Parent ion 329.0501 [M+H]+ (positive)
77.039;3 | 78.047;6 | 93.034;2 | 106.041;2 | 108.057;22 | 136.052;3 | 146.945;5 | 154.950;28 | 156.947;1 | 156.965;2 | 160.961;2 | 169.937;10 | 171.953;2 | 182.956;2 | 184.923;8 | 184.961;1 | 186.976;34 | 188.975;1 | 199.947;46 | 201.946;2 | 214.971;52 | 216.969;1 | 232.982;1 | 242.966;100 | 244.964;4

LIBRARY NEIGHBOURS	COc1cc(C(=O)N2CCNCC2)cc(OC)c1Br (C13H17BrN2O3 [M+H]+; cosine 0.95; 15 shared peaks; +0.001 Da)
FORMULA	C13H17BrN2O3
FRAGMENTS	242.966 C9H8BrO3+, 214.971 C8H8BrO2+, 199.947 C7H5BrO2+, 186.976 C7H8BrO+, 154.950 C6H4Br+
RDBE	6
SMILES	N1(C(=O)c2cc(OC)c(Br)c(OC)c2)CCC(N)C1
NAME	1-(4-bromo-3,5-dimethoxybenzoyl)pyrrolidin-3-amine
INSTRUMENT	Bruker timsTOF Pro 2
COLLISION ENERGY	40 eV
CCS	169.7
